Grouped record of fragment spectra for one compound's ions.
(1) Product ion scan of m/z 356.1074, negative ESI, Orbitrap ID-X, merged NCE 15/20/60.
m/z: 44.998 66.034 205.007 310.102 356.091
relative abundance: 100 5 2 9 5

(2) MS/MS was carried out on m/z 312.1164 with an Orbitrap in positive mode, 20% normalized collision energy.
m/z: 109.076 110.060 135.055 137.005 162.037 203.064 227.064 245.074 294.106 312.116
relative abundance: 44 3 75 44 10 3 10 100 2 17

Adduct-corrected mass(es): 311.1092 from 356.1074 as [M+HCOO]-; 311.1091 from 312.1164 as [M+H]+.
Q: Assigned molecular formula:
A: C17H17N3OS
Q: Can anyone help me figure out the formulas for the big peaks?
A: from the [M+HCOO]- precursor, 310.102 C17H16N3OS-; 66.034 C4H4N-
Q: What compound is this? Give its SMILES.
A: O=C(CC(c1ccsc1)n1cccc1)NCc1ccccn1
Q: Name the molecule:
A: EiM08-39258
